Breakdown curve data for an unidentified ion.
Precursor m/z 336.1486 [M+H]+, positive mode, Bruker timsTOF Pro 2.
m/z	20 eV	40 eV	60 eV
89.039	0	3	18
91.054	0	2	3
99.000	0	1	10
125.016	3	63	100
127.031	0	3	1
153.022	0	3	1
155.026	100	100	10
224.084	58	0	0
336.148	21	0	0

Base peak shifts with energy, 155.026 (C8H8ClO+) first, then 125.016 (C7H6Cl+) at the top of the ramp.
Which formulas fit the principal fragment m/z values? 224.084 C12H15ClNO+; 155.026 C8H8ClO+; 125.016 C7H6Cl+; 89.039 C7H5+. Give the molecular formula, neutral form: C17H22ClN3O2. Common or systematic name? 3-{1-[(4-chloro-2-methoxyphenyl)methyl]pyrrolidin-2-yl}-5-(propan-2-yl)-1,2,4-oxadiazole. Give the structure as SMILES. N1(Cc2ccc(Cl)cc2OC)CCCC1c1noc(C(C)C)n1.
